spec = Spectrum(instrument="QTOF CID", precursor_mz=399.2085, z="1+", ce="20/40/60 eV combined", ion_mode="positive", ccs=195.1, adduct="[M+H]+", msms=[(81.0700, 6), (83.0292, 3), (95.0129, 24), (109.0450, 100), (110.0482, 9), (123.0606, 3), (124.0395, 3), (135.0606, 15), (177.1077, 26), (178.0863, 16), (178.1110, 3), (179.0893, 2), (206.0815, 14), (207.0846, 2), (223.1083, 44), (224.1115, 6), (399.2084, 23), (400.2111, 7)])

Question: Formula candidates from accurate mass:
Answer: C14H30N4O9 (-0.1 ppm), C23H27FN2O3 (+1.6 ppm), C19H36Cl2O4 (+5.4 ppm); 80 CHNOPSFCl formulas within 10 ppm
Question: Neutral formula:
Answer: C23H27FN2O3
Question: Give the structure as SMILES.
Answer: O=C(NC(c1ccccc1F)C1CCCC1)C1CCN(C(=O)c2ccco2)CC1
